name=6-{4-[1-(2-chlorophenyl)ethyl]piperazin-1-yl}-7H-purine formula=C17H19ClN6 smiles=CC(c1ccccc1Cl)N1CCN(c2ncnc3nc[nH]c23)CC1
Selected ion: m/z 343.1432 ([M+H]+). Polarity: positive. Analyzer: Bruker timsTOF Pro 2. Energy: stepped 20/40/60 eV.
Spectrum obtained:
77.0391   18, 102.0470   2, 103.0547   66, 119.0356   4, 135.0672   6, 136.0625   6, 139.0313   100, 162.0778   61, 188.0935   4, 203.1045   4, 205.1202   73, 343.1438   45
CCS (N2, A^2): 180.4
